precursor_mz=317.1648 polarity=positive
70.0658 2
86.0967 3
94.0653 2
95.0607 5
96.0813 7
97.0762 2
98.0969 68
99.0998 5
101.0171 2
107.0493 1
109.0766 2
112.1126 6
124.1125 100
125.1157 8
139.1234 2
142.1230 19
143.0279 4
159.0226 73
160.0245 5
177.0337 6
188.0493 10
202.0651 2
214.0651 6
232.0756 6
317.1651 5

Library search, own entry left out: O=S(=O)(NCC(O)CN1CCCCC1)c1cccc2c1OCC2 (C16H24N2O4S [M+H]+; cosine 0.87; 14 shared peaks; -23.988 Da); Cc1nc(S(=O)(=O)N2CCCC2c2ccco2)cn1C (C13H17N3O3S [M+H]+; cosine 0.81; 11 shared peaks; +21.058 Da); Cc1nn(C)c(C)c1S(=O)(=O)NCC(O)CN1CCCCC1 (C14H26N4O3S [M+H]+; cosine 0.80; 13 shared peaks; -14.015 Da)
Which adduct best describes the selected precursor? [M+H]+
What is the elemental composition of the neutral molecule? C13H24N4O3S
Please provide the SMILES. Cc1nc(S(=O)(=O)NCC(O)CN2CCCCC2)cn1C
MS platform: Bruker timsTOF Pro 2
Collision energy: 40 eV
Collision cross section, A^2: 172.0
